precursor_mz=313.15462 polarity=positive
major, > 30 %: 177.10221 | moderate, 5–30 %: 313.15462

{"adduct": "[M+H]+", "formula": "C18H20N2O3", "fragments": "177.10221 C10H13N2O+", "smiles": "c1(C)cc(C)cnc1C(=O)N1CCOc2cc(OC)ccc2C1", "instrument": "Orbitrap ID-X", "collision_energy": "NCE 15%"}
